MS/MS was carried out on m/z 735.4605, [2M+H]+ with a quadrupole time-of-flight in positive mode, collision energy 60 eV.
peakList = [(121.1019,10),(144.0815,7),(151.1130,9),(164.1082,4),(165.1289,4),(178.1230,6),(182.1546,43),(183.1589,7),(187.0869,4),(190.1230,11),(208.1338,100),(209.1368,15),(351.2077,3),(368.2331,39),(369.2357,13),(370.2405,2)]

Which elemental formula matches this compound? C22H29N3O2. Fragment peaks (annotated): 368.2331 C22H30N3O2+, 208.1338 C12H18NO2+, 190.1230 C12H16NO+, 182.1546 C11H20NO+, 178.1230 C11H16NO+, 151.1130 C10H15O+, 144.0815 C10H10N+, 121.1019 C9H13+. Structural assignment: O=C(NCCc1cccc2[nH]ccc12)N1CC2(CCOCC2)C2CCCC21.
